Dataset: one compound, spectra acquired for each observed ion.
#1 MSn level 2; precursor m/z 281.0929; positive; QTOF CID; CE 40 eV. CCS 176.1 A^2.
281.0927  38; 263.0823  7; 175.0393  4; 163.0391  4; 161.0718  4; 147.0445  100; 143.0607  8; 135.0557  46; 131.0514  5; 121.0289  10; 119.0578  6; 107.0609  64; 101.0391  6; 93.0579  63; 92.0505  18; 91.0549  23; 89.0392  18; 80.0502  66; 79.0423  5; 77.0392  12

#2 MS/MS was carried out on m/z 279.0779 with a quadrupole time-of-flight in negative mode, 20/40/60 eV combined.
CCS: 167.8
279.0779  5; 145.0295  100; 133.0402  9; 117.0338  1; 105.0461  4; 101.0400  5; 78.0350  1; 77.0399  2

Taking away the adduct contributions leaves 280.0856 from 281.0929 as [M+H]+, 280.0852 from 279.0779 as [M-H]-.
Question: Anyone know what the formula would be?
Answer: C16H12N2O3
Question: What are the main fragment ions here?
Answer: from the [M+H]+ precursor, 147.0445 C9H7O2+; 135.0557 C7H7N2O+; 107.0609 C6H7N2+; 93.0579 C6H7N+; 80.0502 C5H6N+
Question: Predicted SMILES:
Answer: O=C(NCc1ccncc1)c1cc(=O)c2ccccc2o1
Question: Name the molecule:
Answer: 4-oxo-N-[(pyridin-4-yl)methyl]-4H-chromene-2-carboxamide
